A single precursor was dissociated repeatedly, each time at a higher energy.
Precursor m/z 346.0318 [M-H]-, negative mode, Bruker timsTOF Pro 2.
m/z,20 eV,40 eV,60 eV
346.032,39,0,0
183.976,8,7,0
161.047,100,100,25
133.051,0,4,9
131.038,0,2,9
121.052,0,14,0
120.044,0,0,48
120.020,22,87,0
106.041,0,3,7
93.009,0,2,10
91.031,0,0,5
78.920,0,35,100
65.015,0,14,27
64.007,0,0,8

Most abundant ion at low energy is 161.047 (C7H5N4O-); at high energy it is 78.920 (Br-).
FORMULA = C14H14BrN5O
SMILES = Cc1cc(NC(=O)Cn2nc(C)c(C#N)c2N)ccc1Br
